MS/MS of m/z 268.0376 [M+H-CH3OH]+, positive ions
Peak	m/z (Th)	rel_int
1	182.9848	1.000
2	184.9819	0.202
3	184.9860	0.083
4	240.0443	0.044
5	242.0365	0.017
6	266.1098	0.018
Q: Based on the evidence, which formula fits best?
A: C13H14ClNO5
Q: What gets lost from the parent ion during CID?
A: CO (carbon monoxide) to 240.0443
Q: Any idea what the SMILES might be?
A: c1c(C(=O)NC(C)(C)C(=O)OC)cc(Cl)c2c1OCO2
Q: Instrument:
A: Bruker timsTOF Pro 2
Q: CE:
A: 20 eV
Q: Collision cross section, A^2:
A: 165.3
